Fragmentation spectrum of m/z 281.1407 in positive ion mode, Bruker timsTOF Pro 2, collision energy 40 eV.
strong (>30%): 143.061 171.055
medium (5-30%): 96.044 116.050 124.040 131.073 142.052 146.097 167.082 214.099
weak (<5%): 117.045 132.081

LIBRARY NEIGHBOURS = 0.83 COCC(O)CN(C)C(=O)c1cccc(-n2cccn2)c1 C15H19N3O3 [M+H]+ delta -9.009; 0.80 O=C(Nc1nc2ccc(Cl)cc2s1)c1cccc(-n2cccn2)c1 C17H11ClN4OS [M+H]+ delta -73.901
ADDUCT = [M+H]+
CANDIDATE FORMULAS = C14H21N2O2P (-2.3 ppm), C16H16N4O (+3.6 ppm), C14H26Cl2O (-9.5 ppm); 21 CHNOPSFCl formulas within 10 ppm
FORMULA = C16H16N4O
GROUPS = amide, benzene ring, pyrazole
SMILES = O=C(NCCn1cccc1)c1cccc(-n2cccn2)c1
